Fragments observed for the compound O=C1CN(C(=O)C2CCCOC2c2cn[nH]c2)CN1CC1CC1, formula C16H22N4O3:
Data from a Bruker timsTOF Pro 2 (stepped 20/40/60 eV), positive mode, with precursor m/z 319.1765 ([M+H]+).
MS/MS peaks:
81.0452:55[C4H5N2+] 107.0607:31[C6H7N2+] 119.0608:19[C7H7N2+] 135.0922:91[C8H11N2+] 141.1027:73[C7H13N2O+] 179.0820:39[C9H11N2O2+] 239.1395:19[C12H19N2O3+] 319.1774:100[C16H23N4O3+]
CCS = 180.3
